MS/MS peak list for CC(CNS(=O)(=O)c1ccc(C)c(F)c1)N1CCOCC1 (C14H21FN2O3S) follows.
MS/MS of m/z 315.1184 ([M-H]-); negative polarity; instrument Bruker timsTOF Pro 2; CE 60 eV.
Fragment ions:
mz_values = [89.039,106.045,109.045,109.048,125.044,173.006,173.015]
intensity_values = [26,16,100,40,8,33,7]
